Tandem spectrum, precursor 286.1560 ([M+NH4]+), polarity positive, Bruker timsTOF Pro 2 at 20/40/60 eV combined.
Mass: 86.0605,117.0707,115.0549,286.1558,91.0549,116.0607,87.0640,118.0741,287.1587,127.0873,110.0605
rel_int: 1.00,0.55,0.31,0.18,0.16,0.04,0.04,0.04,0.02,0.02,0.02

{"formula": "C13H17FN2O3", "smiles": "COc1cc(F)c(C(=O)N2CCC(N)C2)cc1OC"}
